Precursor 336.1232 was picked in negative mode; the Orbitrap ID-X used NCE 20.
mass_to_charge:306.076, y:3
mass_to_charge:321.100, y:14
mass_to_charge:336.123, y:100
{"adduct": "[M-H]-", "candidate_formulas": "C15H19F4NO3 (+1.1 ppm), C11H18F3N7S (+2.5 ppm), C20H19NO4 (-2.8 ppm), C12H21ClFN5O3 (-3.6 ppm); 29 CHNOPSFCl formulas within 5 ppm", "formula": "C20H19NO4", "smiles": "COc1cc(C(=O)Nc2ccc3ccccc3c2)cc(OC)c1OC"}
